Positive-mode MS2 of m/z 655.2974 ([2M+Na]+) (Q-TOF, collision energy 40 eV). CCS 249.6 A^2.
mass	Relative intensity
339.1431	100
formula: C16H20N4O3
fragments: 339.1431 C16H20N4NaO3+
